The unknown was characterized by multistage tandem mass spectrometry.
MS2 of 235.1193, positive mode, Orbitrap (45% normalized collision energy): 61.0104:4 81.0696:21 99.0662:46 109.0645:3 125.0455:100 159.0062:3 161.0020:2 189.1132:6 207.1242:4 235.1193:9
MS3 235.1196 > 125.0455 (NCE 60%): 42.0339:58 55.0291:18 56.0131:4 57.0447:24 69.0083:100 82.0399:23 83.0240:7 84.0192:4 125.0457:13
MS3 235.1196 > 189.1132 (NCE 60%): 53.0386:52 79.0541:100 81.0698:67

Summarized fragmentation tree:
C11H15N4O2+ -(C7H10O)-> C4H5N4O+
C11H15N4O2+ -(CH2O2)-> C10H13N4+
How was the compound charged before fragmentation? [M+H-H2O]+. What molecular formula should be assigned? C11H16N4O3. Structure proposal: n1c(NC(=O)C2CCCC(C(=O)O)C2)n[nH]c1C.
